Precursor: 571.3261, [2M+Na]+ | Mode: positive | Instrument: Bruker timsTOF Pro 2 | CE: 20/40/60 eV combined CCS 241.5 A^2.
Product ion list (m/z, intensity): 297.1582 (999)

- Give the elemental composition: C16H22N2O2
- Interpreted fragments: 297.1582 C16H22N2NaO2+
- rdbe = 7
